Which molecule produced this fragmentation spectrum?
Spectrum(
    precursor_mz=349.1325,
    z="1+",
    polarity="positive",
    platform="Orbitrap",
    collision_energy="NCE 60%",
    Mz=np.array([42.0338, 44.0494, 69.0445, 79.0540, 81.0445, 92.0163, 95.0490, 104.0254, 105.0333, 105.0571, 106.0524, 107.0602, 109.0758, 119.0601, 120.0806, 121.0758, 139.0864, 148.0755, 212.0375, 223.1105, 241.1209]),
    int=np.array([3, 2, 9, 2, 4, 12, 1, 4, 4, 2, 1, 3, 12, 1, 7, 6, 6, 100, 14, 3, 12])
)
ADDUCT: [M+H]+
FORMULA: C16H20N4O3S
GROUPS: amide; sulfonamide; benzene ring; imidazole
NAME: 4-{3-[(1H-imidazol-1-yl)methyl]azetidine-1-carbonyl}-N,N-dimethylbenzene-1-sulfonamide
SMILES: CN(C)S(=O)(=O)c1ccc(C(=O)N2CC(Cn3ccnc3)C2)cc1
